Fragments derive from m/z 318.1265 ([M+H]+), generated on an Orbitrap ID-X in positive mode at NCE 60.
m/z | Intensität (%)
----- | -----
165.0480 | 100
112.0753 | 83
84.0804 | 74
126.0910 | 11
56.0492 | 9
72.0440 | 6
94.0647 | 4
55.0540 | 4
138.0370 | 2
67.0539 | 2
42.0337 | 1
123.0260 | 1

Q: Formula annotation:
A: C16H19N3O2S
Q: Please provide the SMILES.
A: CC(=O)N1CCC(C(=O)Nc2nc3c(C)cccc3s2)CC1
